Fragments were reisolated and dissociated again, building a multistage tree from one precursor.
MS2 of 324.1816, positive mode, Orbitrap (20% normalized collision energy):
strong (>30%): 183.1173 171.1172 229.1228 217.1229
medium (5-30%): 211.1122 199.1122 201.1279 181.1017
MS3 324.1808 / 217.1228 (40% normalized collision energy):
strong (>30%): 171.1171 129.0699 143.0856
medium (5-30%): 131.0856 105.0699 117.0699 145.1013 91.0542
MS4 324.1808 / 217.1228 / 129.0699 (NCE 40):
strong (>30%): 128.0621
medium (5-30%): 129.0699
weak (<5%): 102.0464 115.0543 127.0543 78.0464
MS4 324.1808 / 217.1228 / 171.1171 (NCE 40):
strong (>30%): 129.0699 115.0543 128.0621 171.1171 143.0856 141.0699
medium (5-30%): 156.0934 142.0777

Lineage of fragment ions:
C17H26NO5+, minus C3H9NO3 gives C14H17O2+, minus CH2O2 gives C13H15+
ADDUCT	[M+NH4]+
FORMULA	C17H22O5
NP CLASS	Terpenoids; Sesquiterpenoids; Germacrane sesquiterpenoids
NAME	Perymeniolide
SMILES	C=C1C(=O)OC2C=C(COC(C)=O)CCC=C(CO)CCC12
